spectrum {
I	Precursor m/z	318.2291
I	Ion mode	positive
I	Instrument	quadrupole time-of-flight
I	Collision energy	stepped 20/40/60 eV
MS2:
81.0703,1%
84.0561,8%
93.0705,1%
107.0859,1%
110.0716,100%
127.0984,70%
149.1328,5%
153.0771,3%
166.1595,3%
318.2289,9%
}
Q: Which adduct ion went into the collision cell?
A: [M+H]+
Q: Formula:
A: C17H27N5O
Q: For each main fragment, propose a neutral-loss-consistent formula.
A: 127.0984 C5H11N4+, 110.0716 C5H8N3+, 84.0561 C3H6N3+
Q: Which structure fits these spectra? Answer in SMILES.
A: Cc1nnc(C(C)NC(=O)NCC2C3CC4CC(C3)CC2C4)[nH]1
